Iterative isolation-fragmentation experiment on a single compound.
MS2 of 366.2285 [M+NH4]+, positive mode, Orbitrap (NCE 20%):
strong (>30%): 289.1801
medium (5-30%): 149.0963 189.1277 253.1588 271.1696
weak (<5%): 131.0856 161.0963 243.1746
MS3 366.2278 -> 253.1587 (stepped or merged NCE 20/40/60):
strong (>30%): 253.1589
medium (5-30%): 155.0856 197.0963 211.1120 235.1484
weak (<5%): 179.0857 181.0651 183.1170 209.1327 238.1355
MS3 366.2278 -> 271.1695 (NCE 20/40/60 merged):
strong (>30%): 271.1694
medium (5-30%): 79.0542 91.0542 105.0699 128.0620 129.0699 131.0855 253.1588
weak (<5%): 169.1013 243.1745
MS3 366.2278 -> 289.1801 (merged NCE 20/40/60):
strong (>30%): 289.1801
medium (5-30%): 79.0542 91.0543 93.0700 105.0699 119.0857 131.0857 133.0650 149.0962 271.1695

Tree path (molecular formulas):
C20H32NO5+ -(C2H11NO4)-> C18H21O+
C20H32NO5+ -(C2H9NO3)-> C18H23O2+
C20H32NO5+ -(C2H7NO2)-> C18H25O3+
What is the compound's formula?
C20H28O5
Enter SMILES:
CCC=CCC1C(=O)C=CC1(CCCCC1CCC(=O)O1)OC(C)=O
